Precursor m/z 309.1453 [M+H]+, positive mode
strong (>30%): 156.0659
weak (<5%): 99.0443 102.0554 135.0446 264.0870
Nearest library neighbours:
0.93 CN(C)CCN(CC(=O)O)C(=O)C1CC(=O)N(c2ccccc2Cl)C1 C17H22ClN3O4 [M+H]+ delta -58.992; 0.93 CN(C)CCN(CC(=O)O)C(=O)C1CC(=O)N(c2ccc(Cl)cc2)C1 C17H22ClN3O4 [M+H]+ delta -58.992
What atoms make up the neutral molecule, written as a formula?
C15H20N2O5
Note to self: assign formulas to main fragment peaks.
156.0659 C7H10NO3+, 102.0554 C4H8NO2+
SMILES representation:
CN(C)CCN(CC(=O)O)C(=O)C1COc2ccccc2O1
Identity:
2-[1-(2,3-dihydro-1,4-benzodioxin-2-yl)-N-[2-(dimethylamino)ethyl]formamido]acetic acid
MS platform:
Bruker timsTOF Pro 2
CE:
40 eV
CCS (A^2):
161.1
